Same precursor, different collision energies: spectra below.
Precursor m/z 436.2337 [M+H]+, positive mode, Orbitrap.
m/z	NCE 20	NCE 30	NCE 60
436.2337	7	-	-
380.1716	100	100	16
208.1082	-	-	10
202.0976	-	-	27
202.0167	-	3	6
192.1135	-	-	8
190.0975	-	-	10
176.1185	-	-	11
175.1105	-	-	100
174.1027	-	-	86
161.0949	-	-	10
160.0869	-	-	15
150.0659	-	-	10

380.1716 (C20H22N5O3+) is most intense at low collision energy but is overtaken by 175.1105 (C10H13N3+) at high collision energy.
Q: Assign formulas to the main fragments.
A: 380.1716 C20H22N5O3+; 202.0976 C11H12N3O+; 176.1185 C10H14N3+; 175.1105 C10H13N3+; 174.1027 C10H12N3+
Q: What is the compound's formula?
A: C24H29N5O3
Q: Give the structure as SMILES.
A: Cc1nn(C(C)(C)C)c2nc(C(C)C)cc(C(=O)Nc3ccc4c(c3)OCC(=O)N4C)c12
